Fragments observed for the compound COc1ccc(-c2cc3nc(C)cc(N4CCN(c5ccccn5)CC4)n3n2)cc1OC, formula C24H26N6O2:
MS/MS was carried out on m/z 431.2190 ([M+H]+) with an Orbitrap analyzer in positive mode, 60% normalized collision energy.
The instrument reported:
147.0913 (100, C9H11N2+), 121.0756 (20, C7H9N2+), 295.1188 (13, C16H15N4O2+), 96.0440 (10), 132.0678 (7, C8H8N2+), 311.1500 (5, C17H19N4O2+), 148.0866 (5, C8H10N3+), 78.0335 (4, C5H4N+), 119.0600 (3, C7H7N2+), 267.1235 (3, C15H15N4O+), 105.0444 (2, C6H5N2+), 283.1195 (2, C15H15N4O2+)
